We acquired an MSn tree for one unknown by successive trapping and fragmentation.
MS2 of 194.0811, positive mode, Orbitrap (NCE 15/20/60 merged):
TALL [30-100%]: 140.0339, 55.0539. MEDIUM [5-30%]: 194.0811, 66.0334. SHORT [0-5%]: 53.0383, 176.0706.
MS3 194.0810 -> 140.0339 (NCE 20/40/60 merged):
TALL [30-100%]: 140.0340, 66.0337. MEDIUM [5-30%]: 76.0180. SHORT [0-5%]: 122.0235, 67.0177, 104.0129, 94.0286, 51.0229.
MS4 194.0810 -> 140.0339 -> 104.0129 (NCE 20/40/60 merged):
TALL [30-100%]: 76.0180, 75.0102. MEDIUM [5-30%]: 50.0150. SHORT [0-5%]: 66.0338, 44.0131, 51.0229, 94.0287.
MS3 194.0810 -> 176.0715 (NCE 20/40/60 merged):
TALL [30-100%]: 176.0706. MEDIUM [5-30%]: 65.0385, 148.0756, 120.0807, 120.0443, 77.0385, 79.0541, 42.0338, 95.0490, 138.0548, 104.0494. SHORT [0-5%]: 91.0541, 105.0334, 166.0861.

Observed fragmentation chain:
C10H12NO3+ -(C4H6)-> C6H6NO3+ -(H4O2)-> C6H2NO+
C10H12NO3+ -(H2O)-> C10H10NO2+
Question: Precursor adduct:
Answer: [M+H]+
Question: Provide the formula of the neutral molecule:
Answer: C10H11NO3
Question: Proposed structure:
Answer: O=C(O)c1ccnc(OC2CCC2)c1
